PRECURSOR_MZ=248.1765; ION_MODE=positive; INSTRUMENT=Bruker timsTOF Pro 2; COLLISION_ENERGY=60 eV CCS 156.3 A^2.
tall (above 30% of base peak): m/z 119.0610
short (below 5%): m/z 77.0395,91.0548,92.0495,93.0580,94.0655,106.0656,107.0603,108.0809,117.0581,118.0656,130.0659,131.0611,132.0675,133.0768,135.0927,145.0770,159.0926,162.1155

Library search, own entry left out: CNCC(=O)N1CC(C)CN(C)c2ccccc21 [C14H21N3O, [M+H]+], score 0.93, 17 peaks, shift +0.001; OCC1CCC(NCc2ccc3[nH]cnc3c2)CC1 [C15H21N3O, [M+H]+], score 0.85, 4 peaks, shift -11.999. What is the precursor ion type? [M+H]+. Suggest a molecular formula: C14H21N3O. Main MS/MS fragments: 135.0927 C8H11N2+, 133.0768 C8H9N2+, 130.0659 C9H8N+, 119.0610 C7H7N2+, 106.0656 C7H8N+. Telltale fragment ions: 77.0395 = phenyl. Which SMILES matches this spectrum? CC1CN(C)c2ccccc2N(C(=O)C(C)N)C1.
